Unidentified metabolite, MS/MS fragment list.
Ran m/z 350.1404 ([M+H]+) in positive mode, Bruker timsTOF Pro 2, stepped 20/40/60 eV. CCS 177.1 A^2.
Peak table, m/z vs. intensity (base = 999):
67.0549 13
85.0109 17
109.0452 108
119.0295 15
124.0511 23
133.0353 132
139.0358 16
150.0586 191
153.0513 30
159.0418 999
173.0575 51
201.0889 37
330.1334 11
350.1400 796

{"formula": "C16H22F3NO2S", "smiles": "CC(C)(CNC1CCCS(=O)(=O)C1)c1cccc(C(F)(F)F)c1"}
